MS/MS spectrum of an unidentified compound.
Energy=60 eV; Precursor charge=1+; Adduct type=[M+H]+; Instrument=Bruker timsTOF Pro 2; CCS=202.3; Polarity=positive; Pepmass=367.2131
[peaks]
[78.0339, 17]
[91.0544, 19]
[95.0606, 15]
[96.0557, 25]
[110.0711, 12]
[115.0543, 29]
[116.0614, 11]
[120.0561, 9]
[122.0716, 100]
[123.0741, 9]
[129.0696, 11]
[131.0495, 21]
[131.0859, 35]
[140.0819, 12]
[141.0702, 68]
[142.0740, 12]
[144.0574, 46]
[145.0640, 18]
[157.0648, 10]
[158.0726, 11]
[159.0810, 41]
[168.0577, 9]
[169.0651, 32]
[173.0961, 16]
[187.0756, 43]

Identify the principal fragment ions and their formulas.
187.0756 C12H11O2+, 159.0810 C11H11O+, 141.0702 C11H9+, 131.0859 C10H11+, 122.0716 C6H8N3+
The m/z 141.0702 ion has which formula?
C11H9+
Which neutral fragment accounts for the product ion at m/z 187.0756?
C9H16N4
From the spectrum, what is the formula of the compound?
C21H26N4O2
Annotation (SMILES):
C12(CCOc3ccc(C(C)C)cc31)CC2C(=O)NC1CCc2ncnn2C1
